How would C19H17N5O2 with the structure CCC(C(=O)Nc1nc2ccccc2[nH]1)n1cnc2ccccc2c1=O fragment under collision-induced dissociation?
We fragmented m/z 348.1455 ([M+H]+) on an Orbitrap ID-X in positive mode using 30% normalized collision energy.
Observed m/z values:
134.0712 (46) C7H8N3+, 187.0867 (100) C11H11N2O+, 215.0819 (79) C12H11N2O2+
